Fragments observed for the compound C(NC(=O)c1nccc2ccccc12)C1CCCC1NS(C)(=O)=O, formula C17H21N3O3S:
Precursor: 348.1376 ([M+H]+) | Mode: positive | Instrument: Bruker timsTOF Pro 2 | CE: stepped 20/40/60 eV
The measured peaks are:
strong (>30%): 128.050 [C9H6N+] 348.138 [C17H22N3O3S+]
medium (5-30%): 81.071 [C6H9+] 155.061 [C10H7N2+] 156.045 [C10H6NO+] 185.072 [C11H9N2O+]
weak (<5%): 253.135 330.128 [C17H20N3O2S+]
Collision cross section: 176.0
